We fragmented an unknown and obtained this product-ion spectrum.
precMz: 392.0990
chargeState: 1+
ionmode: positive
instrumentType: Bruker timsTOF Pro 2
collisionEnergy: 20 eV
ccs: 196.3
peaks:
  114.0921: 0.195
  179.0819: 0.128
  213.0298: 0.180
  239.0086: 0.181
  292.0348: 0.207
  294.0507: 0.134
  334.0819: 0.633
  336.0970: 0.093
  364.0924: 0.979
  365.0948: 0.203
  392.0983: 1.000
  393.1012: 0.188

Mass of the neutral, [M+H]+ basis: 392.0990 - 1.0073 = 391.0917 Da
Mass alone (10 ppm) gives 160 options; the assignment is C17H15F2N5O2S, error +0.7 ppm, RDBE 12.
Major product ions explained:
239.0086 C10H5F2N2OS+, loss of C7H11N3O
213.0298 C9H7F2N2S+, loss of C8H9N3O2
So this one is N-[4-(3,4-difluorophenyl)-1,3-thiazol-2-yl]-1-[(3-methyloxetan-3-yl)methyl]-1H-1,2,3-triazole-4-carboxamide, C17H15F2N5O2S, with SMILES C(=O)(Nc1nc(-c2ccc(F)c(F)c2)cs1)c1cn(CC2(C)COC2)nn1.
Heads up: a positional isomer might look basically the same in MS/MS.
